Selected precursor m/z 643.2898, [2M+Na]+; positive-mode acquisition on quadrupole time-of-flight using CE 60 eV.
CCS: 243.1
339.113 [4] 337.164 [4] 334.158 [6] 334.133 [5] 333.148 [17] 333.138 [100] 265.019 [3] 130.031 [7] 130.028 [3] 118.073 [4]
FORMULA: C16H20F2N2O2
PRECURSOR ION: C32H40F4N4NaO4+
FRAGMENTS: 333.138 C16H20F2N2NaO2+
RDBE: 7
SMILES: CCN(Cc1ccc(F)cc1F)C(=O)C1CCCC(=O)N1C
